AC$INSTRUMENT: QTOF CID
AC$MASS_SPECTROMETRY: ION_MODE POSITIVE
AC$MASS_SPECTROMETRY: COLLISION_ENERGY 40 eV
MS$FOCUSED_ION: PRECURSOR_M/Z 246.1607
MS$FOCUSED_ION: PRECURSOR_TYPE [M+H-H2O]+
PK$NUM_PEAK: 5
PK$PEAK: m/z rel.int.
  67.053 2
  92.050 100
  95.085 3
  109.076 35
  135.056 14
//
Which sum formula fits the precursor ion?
C14H20N3O+
What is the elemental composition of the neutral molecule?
C14H21N3O2
How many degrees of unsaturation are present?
6
Anyone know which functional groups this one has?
alcohol; urea; pyridine
What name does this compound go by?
3-[(1-hydroxycyclohexyl)methyl]-1-[(pyridin-2-yl)methyl]urea
Enter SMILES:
O=C(NCc1ccccn1)NCC1(O)CCCCC1
